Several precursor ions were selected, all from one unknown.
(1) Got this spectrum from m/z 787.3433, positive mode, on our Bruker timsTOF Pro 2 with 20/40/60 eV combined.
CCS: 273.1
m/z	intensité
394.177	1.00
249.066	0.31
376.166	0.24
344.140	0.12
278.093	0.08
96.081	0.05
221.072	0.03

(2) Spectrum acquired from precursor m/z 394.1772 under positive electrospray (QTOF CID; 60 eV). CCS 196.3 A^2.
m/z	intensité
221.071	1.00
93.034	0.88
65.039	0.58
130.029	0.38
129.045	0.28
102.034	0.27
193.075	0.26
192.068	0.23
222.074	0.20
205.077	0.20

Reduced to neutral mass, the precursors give 393.1680 from 787.3433 as [2M+H]+, 393.1699 from 394.1772 as [M+H]+.
{"formula": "C22H23N3O4", "fragments": "from the [2M+H]+ precursor, 394.177 C22H24N3O4+; 376.166 C22H22N3O3+; 344.140 C21H18N3O2+; 278.093 C16H12N3O2+; 249.066 C15H9N2O2+", "smiles": "COCC1(O)CCN(C(=O)c2nn(-c3ccccc3)c(=O)c3ccccc23)CC1"}
